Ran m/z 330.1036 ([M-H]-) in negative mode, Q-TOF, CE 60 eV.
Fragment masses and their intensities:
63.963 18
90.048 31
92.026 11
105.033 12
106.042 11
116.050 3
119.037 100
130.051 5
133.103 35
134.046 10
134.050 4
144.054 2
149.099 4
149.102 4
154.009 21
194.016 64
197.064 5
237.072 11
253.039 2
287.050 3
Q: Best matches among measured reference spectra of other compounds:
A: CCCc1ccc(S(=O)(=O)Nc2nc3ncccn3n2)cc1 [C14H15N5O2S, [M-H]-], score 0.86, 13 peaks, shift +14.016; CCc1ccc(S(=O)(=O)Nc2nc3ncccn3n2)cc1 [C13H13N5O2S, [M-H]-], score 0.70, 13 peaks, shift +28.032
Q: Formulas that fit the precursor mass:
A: C13H11F2N9 (+1.0 ppm), C15H17N5O2S (+1.8 ppm), C11H22FNO7S (+2.3 ppm), C9H20Cl2FN7O (+5.5 ppm); 59 CHNOPSFCl formulas within 10 ppm
Q: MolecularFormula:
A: C15H17N5O2S
Q: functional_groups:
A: sulfonamide, benzene ring, pyrimidine
Q: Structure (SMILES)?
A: CC(C)Cc1ccc(S(=O)(=O)Nc2nc3ncccn3n2)cc1
